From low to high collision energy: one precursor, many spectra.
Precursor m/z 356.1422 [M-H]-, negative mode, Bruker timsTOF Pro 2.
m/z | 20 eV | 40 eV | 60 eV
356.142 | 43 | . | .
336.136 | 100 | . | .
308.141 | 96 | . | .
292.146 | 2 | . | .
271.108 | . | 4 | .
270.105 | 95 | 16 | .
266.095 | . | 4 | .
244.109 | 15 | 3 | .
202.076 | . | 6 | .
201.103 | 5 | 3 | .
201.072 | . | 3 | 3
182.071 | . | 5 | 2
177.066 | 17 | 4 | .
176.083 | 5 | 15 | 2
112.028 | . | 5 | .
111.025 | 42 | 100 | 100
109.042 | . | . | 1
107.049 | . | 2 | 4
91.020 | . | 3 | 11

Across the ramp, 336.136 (C19H18N3O3-) is the base peak at the low end and 111.025 (C6H4FO-) at the high end.
Question: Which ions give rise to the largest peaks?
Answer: 336.136 C19H18N3O3-; 308.141 C18H18N3O2-; 270.105 C15H13FN3O-; 244.109 C13H14N3O2-; 177.066 C9H9N2O2-; 176.083 C9H10N3O-; 111.025 C6H4FO-
Question: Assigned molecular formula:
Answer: C19H20FN3O3
Question: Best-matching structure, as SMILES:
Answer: CCC(Oc1ccccc1F)C(=O)Nc1ccc(NC(=O)C2CC2)nc1
